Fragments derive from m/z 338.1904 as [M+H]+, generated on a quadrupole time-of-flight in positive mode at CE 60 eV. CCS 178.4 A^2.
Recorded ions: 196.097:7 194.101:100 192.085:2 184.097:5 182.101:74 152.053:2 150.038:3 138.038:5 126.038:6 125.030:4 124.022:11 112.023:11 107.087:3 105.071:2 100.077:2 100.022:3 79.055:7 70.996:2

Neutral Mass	337.1824
Fragments	194.101 C11H16NS+; 182.101 C10H16NS+; 138.038 C7H8NS+; 126.038 C6H8NS+; 125.030 C6H7NS+; 124.022 C6H6NS+; 112.023 C5H6NS+; 100.022 C4H6NS+
Formula	C17H27N3O2S
Groups	amide, thiazole
Smiles	CC(=O)NC(C)(C)C(=O)NCCc1nc(C2CCCCC2)cs1
